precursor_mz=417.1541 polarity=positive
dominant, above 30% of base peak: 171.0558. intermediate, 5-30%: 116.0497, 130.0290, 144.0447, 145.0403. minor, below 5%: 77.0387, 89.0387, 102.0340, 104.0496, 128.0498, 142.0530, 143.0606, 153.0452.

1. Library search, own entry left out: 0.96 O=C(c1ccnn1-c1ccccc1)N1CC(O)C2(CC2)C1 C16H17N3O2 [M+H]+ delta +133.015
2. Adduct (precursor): [M+H]+
3. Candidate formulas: C18H35Cl2O2PS (-1.0 ppm), C18H21ClN8O2 (-1.9 ppm), C21H19F3N4O2 (+2.0 ppm), C17H24F4O7 (+2.4 ppm), C13H26F5N2O5P (-7.5 ppm); 179 CHNOPSFCl formulas within 10 ppm
4. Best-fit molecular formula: C21H19F3N4O2
5. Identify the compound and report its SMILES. c1cccc(-n2cccn2)c1C(=O)N(C)Cc1ccc(C(=O)NCC(F)(F)F)cc1
6. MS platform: Bruker timsTOF Pro 2
7. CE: 60 eV
8. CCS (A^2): 185.5
